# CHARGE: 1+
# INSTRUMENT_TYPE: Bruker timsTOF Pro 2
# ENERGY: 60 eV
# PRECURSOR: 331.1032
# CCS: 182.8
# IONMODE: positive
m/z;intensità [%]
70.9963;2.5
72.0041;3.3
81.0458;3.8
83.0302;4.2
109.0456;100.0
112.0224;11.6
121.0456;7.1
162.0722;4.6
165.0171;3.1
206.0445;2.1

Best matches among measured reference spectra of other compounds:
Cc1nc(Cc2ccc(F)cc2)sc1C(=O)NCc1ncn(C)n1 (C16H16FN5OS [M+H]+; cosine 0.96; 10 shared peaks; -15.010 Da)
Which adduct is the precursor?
[M+H]+
Neutral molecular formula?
C16H15FN4OS
Major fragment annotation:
109.0456 C7H6F+
Marker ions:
109.0456 = fluorobenzyl
Translate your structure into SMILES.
s1c(Cc2ccc(F)cc2)nc(C)c1C(=O)NCc1cc[nH]n1
